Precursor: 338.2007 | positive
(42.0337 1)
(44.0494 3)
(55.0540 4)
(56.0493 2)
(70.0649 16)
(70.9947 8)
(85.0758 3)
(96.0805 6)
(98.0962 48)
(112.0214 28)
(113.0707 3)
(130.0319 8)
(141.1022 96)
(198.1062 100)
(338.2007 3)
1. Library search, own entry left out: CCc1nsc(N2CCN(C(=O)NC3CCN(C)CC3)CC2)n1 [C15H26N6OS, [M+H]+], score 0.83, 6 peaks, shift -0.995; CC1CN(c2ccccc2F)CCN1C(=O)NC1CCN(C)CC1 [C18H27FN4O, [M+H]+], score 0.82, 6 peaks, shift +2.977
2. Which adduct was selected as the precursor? [M+H]+
3. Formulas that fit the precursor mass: C16H27N5OS (-0.6 ppm), C15H31NO5S (+3.3 ppm), C11H22F3N9 (-4.8 ppm); 11 CHNOPSFCl formulas within 5 ppm
4. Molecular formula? C16H27N5OS
5. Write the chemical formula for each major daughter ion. 198.1062 C9H16N3S+; 141.1022 C7H13N2O+; 98.0962 C6H12N+
6. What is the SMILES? Cc1nc(CN2CCN(C(=O)NC3CCN(C)CC3)CC2)cs1
7. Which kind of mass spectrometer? Orbitrap ID-X
8. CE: stepped or merged NCE 20/30/60
